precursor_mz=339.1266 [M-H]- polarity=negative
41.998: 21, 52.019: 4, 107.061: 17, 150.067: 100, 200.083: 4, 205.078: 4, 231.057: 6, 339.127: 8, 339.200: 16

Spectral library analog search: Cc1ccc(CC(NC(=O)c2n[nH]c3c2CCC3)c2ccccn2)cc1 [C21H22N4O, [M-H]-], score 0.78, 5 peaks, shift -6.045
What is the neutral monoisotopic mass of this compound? 340.1336
Formulas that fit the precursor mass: C18H17FN4O2 (+0.9 ppm), C10H24N6O3S2 (-3.7 ppm), C17H22ClFN2O2 (-4.4 ppm); 28 CHNOPSFCl formulas within 5 ppm
Which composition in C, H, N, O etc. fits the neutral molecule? C18H17FN4O2
Which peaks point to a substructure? 41.998 = cyanate
Structure, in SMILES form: O=C(NCCc1coc(-c2ccc(F)cc2)n1)c1n[nH]c2c1CCC2
Instrument: Orbitrap ID-X
Which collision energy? NCE 30
